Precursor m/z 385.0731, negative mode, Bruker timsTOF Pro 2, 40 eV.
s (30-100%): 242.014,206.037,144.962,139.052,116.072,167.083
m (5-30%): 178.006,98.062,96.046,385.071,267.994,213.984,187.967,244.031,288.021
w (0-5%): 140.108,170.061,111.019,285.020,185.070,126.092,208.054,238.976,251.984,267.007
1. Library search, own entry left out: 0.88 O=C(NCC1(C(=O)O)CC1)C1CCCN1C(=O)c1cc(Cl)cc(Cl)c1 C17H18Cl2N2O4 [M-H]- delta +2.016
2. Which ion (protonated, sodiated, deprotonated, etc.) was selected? [M-H]-
3. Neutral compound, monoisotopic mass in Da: 386.0800
4. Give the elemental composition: C17H20Cl2N2O4
5. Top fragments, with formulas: 242.014 C11H10Cl2NO-; 206.037 C11H9ClNO-; 178.006 C9H5ClNO-; 167.083 C8H11N2O2-; 144.962 C6H3Cl2-; 139.052 C6H7N2O2-; 116.072 C5H10NO2-; 98.062 C5H8NO-
6. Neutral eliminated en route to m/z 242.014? C6H9NO3
7. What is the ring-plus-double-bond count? 8
8. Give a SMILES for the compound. CC(CCC(=O)O)NC(=O)C1CCCN1C(=O)c1cc(Cl)cc(Cl)c1
